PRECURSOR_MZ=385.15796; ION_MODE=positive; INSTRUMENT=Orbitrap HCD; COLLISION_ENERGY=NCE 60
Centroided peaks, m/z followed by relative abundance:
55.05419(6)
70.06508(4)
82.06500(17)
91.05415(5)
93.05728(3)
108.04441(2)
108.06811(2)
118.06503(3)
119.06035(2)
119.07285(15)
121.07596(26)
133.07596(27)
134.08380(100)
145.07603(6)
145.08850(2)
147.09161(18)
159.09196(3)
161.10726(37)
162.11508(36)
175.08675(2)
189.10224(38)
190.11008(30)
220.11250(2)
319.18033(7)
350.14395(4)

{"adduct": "[M+H]+", "formula": "C21H24N2O3S", "smiles": "O=C1CCCCN1c1cccc(NS(=O)(=O)c2ccc3c(c2)CCCC3)c1"}
